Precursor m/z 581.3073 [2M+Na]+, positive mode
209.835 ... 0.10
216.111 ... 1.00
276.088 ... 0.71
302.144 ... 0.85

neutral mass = 279.1583
formula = C14H21N3O3
fragments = 216.111 C10H15N3NaO+
smiles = Cc1cnn(CC2CN(C3CC(C)OC3=O)CCO2)c1
instrument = Bruker timsTOF Pro 2
collision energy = 60 eV
ccs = 231.5
